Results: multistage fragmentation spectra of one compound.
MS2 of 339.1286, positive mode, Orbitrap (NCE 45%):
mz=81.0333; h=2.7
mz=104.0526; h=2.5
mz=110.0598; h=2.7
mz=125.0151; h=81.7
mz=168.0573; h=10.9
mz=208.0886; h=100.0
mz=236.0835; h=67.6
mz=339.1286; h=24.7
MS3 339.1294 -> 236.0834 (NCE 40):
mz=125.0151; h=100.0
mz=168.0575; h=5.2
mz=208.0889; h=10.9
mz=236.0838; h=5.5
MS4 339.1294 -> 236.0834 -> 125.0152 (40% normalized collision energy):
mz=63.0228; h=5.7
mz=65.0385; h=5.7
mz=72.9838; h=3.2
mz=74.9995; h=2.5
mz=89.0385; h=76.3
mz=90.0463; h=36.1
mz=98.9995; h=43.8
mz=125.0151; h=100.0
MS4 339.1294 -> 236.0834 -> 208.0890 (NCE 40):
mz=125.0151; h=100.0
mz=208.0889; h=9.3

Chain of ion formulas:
C17H24ClN2OS+ -(C4H9NS)-> C13H15ClNO+ -(C6H9NO)-> C7H6Cl+
C17H24ClN2OS+ -(C4H9NS)-> C13H15ClNO+ -(CO)-> C12H15ClN+
Ion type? [M+H]+. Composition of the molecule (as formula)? C17H23ClN2OS. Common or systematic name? 4-{1-[(2-chlorophenyl)methyl]piperidine-3-carbonyl}thiomorpholine. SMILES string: O=C(C1CCCN(Cc2ccccc2Cl)C1)N1CCSCC1.
